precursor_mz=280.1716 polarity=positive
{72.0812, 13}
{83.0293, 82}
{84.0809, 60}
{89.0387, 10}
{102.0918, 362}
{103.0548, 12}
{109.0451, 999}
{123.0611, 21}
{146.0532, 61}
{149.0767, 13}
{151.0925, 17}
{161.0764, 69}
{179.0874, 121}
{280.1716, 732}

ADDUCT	[M+H]+
FORMULA	C16H22FNO2
FRAGMENTS	179.0874 C11H12FO+; 161.0764 C11H10F+; 146.0532 C10H7F+; 109.0451 C7H6F+; 102.0918 C5H12NO+
RDBE	6
SMILES	c1(F)cccc(CC(C)CC(=O)N2CC(C(C)O)C2)c1
INSTRUMENT	Bruker timsTOF Pro 2
COLLISION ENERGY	stepped 20/40/60 eV
CCS	163.5
